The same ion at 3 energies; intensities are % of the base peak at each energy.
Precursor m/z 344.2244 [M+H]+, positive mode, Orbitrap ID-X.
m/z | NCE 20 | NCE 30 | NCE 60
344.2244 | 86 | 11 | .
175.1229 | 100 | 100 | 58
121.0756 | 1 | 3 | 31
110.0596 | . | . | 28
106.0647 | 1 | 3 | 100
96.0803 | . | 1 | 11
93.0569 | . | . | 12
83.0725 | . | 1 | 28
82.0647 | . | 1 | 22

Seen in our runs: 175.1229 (C11H15N2+) tops the low-energy scan, 106.0647 (C7H8N+) tops the high-energy scan.
{"fragments": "175.1229 C11H15N2+; 121.0756 C7H9N2+; 106.0647 C7H8N+; 96.0803 C6H10N+; 83.0725 C5H9N+; 82.0647 C5H8N+", "formula": "C19H26FN5", "smiles": "n1cnc(C(C)C)c(F)c1N(C)C1CCCN(Cc2ccccn2)C1"}
